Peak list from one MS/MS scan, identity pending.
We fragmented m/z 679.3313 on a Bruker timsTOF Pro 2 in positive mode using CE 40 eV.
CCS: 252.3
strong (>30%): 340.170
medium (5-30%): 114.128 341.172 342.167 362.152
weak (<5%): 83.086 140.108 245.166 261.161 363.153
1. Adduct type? [2M+H]+
2. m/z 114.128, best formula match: C7H16N+
3. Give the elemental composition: C16H25N3O3S
4. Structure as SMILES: CNS(=O)(=O)c1ccc(CNC(=O)N(C)CC2CCCC2)cc1
